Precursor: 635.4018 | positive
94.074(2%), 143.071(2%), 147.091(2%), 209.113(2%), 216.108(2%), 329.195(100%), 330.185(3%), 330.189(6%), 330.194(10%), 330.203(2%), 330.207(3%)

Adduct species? [2M+Na]+. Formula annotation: C16H26N4O2. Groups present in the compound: amide, tertiary amine, piperidine, morpholine, pyrazole. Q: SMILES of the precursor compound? CC(C(=O)N1CCCCC1Cn1cccn1)N1CCOCC1. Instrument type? Bruker timsTOF Pro 2. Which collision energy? 60 eV. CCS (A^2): 246.1.
